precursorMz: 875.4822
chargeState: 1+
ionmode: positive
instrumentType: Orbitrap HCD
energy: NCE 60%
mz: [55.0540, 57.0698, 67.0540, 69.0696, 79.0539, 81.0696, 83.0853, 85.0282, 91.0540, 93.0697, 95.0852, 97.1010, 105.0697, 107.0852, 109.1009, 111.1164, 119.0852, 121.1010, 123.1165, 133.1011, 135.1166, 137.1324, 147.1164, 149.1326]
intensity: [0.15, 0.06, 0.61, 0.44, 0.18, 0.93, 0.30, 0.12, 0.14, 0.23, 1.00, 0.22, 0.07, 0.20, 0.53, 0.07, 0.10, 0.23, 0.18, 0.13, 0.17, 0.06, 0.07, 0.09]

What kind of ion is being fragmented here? [M+H]+. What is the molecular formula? C40H74O20. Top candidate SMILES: CC(CCCCCC(CCCCCCCCCCCC(CC(=O)O)OC1OC(CO)C(O)C(O)C1O)OC1OC(CO)C(O)C(O)C1O)OC1OC(CO)C(O)C(O)C1O.
